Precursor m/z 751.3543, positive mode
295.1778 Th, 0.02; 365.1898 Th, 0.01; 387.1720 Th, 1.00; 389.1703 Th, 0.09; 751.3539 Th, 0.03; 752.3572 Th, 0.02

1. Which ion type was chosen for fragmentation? [2M+Na]+
2. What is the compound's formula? C19H28N2O3S
3. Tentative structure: Cc1ccc(CCC2CCN(C(=O)CN3CCCS3(=O)=O)CC2)cc1
4. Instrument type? Bruker timsTOF Pro 2
5. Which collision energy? stepped 20/40/60 eV
6. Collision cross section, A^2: 278.4
